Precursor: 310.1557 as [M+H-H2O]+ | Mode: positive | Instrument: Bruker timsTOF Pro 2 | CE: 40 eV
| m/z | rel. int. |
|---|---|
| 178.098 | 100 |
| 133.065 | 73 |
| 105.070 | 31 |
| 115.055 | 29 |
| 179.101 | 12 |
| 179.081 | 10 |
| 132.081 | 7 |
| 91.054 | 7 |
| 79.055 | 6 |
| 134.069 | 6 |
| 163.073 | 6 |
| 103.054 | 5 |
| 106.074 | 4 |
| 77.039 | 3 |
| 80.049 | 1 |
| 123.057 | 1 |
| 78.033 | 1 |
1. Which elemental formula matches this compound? C18H21N3O3
2. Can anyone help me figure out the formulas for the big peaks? 179.081 C9H11N2O2+, 178.098 C9H12N3O+, 133.065 C9H9O+, 132.081 C9H10N+, 115.055 C9H7+, 105.070 C8H9+, 91.054 C7H7+, 79.055 C6H7+
3. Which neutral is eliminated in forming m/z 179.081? C9H9N
4. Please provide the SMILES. c1(CC)c(CC)n[nH]c(=O)c1C(=O)NC1c2ccccc2CC1O
